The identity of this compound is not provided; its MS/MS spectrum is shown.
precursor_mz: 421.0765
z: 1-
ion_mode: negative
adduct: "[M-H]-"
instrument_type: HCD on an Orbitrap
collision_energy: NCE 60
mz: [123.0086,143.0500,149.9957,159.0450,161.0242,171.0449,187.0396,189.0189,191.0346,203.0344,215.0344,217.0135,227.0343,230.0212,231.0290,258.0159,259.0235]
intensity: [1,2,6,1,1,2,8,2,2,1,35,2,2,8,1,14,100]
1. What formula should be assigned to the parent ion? C19H17O11-
2. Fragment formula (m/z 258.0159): C13H6O6-
3. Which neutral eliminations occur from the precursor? C6H10O5 (an anhydrohexose) to 259.0235
4. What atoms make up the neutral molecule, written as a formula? C19H18O11
5. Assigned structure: O=c1c2c(O)cc(OC3OC(CO)C(O)C(O)C3O)cc2oc2c(O)ccc(O)c12
